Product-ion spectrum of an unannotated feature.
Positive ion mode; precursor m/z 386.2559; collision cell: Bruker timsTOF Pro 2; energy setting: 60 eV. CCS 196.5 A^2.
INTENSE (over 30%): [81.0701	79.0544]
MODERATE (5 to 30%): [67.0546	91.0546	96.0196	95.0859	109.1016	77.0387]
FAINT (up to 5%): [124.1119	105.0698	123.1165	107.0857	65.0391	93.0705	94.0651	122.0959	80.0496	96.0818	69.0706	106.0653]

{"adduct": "[M+H]+", "formula": "C21H31N5O2", "smiles": "C1CC(C2(NC(=O)c3c[nH]nn3)CC2)CCN1C(=O)C1(C2CCCCC2)CC1"}
